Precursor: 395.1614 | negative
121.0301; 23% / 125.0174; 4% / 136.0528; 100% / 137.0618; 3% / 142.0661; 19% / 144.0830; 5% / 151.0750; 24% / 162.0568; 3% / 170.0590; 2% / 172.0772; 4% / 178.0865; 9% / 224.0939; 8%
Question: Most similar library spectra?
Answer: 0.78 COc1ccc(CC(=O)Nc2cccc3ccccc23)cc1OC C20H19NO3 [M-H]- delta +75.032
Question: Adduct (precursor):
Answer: [M-H]-
Question: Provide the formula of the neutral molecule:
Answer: C22H24N2O5
Question: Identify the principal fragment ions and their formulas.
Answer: 224.0939 C11H14NO4-, 172.0772 C11H10NO-, 162.0568 C9H8NO2-, 144.0830 C10H10N-, 142.0661 C10H8N-, 137.0618 C8H9O2-, 136.0528 C8H8O2-, 121.0301 C7H5O2-
Question: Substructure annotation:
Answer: carboxylic acid; amide; methoxy; benzene ring; indole
Question: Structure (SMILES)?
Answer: COc1cc(CN(CC(=O)O)C(=O)Cc2c[nH]c3cccc(C)c23)cc(OC)c1
Question: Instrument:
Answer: Bruker timsTOF Pro 2
Question: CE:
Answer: 60 eV
Question: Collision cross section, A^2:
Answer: 200.5
